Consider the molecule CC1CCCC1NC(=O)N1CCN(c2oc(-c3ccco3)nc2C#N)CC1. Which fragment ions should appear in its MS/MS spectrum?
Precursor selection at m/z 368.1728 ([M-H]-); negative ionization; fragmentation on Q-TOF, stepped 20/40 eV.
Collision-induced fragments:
173.023 (51%) / 174.041 (11%) / 243.090 (100%) = C12H11N4O2-
